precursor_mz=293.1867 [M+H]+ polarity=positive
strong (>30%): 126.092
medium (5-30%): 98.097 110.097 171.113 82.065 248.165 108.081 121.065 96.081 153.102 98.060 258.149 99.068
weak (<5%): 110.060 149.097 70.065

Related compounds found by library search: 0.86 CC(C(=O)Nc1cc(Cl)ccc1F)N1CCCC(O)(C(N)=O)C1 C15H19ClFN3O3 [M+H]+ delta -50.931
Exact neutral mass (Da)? 292.1787
State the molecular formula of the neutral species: C16H24N2O3
Give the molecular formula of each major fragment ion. 171.113 C8H15N2O2+, 126.092 C7H12NO+, 110.097 C7H12N+, 98.097 C6H12N+, 82.065 C5H8N+
Q: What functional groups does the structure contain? amide; alcohol; tertiary amine; benzene ring; piperidine
Proposed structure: CCc1cccc(OCCN2CCCC(O)(C(N)=O)C2)c1
What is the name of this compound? 1-[2-(3-ethylphenoxy)ethyl]-3-hydroxypiperidine-3-carboxamide
Instrument: Bruker timsTOF Pro 2
CE: 40 eV
Collision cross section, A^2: 173.3
